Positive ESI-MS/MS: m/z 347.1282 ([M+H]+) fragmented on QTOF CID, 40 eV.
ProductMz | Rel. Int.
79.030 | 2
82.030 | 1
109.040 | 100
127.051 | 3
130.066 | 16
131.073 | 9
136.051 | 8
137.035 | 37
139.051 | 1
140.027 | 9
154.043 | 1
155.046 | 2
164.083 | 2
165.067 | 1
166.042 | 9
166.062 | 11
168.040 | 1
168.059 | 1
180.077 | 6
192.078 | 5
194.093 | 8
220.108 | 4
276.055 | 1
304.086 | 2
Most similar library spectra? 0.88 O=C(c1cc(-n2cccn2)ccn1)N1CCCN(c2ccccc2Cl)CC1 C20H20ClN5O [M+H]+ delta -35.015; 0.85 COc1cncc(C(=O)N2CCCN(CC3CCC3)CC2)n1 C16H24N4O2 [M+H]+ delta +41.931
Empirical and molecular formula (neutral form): C17H19ClN4O2
Proposed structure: COc1cncc(C(=O)N2CCCN(c3ccccc3Cl)CC2)n1
What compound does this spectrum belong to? 1-(2-chlorophenyl)-4-(6-methoxypyrazine-2-carbonyl)-1,4-diazepane
